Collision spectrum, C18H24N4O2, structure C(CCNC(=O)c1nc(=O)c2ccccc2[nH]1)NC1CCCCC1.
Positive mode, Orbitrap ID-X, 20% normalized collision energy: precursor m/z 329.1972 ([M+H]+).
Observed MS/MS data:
(183.1491,7%) C10H19N2O+, (229.1084,3%) C12H13N4O+, (230.0924,25%) C12H12N3O2+, (247.1186,3%) C12H15N4O2+, (329.1968,100%) C18H25N4O2+
